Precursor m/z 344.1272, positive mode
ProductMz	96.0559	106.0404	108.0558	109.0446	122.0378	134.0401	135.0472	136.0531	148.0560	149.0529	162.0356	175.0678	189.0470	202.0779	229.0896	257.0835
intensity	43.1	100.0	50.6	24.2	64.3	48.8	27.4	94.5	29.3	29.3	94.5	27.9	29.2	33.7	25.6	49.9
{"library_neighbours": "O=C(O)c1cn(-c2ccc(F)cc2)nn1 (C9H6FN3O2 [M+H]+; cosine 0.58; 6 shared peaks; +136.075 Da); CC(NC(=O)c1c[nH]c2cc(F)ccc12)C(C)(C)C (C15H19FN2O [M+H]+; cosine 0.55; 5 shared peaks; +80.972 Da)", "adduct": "[M+H]+", "formula": "C15H14FN7O2", "fragments": "109.0446 C7H6F+, 108.0558 C5H6N3+, 106.0404 C5H4N3+, 96.0559 C4H6N3+", "smiles": "CNC(=O)Cn1cc(NC(=O)c2cn(-c3ccc(F)cc3)nn2)cn1", "name": "1-(4-fluorophenyl)-N-{1-[(methylcarbamoyl)methyl]-1H-pyrazol-4-yl}-1H-1,2,3-triazole-4-carboxamide", "instrument": "Bruker timsTOF Pro 2", "collision_energy": "40 eV", "ccs": "187.4"}
